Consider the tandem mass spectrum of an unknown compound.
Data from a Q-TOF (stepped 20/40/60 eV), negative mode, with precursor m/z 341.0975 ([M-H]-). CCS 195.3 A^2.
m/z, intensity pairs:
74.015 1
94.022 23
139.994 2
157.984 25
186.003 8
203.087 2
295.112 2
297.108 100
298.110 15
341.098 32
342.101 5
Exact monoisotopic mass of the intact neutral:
342.1050
Give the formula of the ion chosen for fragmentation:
C15H18FN2O4S-
Give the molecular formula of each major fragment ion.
297.108 C14H18FN2O2S-; 186.003 C7H5FNO2S-; 157.984 C6H3FO2S-; 94.022 C6H3F-
Which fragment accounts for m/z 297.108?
C14H18FN2O2S-
Which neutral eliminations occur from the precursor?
CO2 (carbon dioxide) to 297.108
Formula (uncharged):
C15H19FN2O4S
Anyone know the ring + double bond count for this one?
7
Which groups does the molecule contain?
carboxylic acid; tertiary amine; sulfonamide; benzene ring; piperidine; aryl fluoride
What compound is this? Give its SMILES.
CN1CCC2(CC1)CCN2S(=O)(=O)c1ccc(C(=O)O)cc1F
